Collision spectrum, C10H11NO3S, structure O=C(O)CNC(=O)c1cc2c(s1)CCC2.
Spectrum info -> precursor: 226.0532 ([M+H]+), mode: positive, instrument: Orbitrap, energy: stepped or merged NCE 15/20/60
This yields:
strong (30-100%)	151.021
medium (5-30%)	44.979 79.054 123.026
weak (0-5%)	95.049
